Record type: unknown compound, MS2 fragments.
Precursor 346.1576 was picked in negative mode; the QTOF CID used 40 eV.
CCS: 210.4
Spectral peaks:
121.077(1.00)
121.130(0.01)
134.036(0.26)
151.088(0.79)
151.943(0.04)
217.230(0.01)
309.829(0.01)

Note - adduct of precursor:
[M-H]-
MolecularFormula:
C18H22FN3O3
Inferred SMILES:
COc1ccc(F)cc1C(C)NC(=O)c1c[nH]nc1C1CCOCC1
